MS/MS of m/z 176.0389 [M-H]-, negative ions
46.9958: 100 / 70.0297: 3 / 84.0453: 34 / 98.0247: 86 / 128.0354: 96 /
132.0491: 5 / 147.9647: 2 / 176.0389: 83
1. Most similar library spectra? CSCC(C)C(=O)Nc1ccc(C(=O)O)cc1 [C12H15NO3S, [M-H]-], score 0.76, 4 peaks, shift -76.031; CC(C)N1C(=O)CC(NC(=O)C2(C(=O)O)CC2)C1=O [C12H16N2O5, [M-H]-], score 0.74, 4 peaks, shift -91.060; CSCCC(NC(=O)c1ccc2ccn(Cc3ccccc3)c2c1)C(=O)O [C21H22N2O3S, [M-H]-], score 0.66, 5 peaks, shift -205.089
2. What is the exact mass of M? 177.0460
3. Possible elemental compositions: C4H5F2N5O (-0.2 ppm), C6H11NO3S (+1.2 ppm), C6H9ClFN3 (-4.1 ppm)
4. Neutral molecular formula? C6H11NO3S
5. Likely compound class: Carboxylic acids and derivatives
6. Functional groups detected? carboxylic acid; thioether
7. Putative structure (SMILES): CSCCC(NC=O)C(=O)O
8. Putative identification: N-formyl-L-methionine
9. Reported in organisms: Phaseolus vulgaris, Caenorhabditis elegans
10. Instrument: Orbitrap ID-X
11. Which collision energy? NCE 20%
